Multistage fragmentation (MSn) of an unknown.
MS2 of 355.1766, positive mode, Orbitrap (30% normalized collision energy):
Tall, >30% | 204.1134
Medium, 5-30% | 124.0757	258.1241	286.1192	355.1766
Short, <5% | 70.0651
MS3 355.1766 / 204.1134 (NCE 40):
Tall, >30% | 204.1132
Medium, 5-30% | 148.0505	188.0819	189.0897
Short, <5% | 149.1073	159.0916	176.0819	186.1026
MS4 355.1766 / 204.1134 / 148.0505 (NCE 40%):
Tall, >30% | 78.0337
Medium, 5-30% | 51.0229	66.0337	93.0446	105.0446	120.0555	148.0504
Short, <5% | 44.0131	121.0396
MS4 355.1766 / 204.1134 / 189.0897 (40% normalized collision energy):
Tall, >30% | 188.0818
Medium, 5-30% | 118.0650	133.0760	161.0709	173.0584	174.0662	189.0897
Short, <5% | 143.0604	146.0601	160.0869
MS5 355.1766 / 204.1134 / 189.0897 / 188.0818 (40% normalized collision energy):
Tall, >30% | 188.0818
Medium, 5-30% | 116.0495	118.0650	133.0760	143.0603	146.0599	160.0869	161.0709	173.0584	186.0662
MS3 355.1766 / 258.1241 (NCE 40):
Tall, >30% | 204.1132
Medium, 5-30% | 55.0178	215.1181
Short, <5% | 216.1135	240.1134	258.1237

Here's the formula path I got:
C19H23N4O3+, minus C8H9NO2 gives C11H14N3O+, minus C4H8 gives C7H6N3O+
C19H23N4O3+, minus C8H9NO2 gives C11H14N3O+, minus CH3 gives C10H11N3O+, minus H gives C10H10N3O+
C19H23N4O3+, minus C5H7NO gives C14H16N3O2+
Adduct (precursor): [M+H]+. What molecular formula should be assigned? C19H22N4O3. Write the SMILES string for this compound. CC1CCCc2cc(-c3noc(C4CC(=O)N(C5CC5)C4)n3)c(=O)[nH]c21.
